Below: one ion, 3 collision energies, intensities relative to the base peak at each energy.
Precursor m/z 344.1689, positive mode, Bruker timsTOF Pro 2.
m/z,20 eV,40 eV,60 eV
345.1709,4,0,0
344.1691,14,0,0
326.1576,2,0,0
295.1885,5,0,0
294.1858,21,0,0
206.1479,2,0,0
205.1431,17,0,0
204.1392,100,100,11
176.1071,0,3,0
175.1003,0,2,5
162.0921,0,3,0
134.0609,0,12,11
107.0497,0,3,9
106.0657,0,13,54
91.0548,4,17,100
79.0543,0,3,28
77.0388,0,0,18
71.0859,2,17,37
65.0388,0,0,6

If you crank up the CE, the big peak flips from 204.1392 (C13H18NO+) to 91.0548 (C7H7+).
{"adduct": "[M+H]+", "formula": "C20H25NO2S", "smiles": "c1cc(CS(=O)Cc2ccccc2)cc(NC(=O)C(C)(C)CC)c1", "name": "2,2-dimethyl-N-[3-(phenylmethanesulfinylmethyl)phenyl]butanamide"}
